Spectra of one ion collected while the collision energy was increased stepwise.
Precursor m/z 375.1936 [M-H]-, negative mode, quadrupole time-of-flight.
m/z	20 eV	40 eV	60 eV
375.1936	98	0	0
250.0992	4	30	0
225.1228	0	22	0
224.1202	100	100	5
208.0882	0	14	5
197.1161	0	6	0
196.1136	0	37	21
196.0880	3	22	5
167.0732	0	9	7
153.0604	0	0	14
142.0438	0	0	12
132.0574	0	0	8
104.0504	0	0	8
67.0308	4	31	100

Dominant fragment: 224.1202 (C14H14N3-) at low energy, 67.0308 (C3H3N2-) at high energy.
Question: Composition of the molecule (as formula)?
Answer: C21H24N6O
Question: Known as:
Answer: 3-{2,4-dimethylpyrimido[1,2-b]indazol-3-yl}-N-[1-(1H-pyrazol-1-yl)propan-2-yl]propanamide
Question: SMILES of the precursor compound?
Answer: Cc1nc2c3ccccc3nn2c(C)c1CCC(=O)NC(C)Cn1cccn1
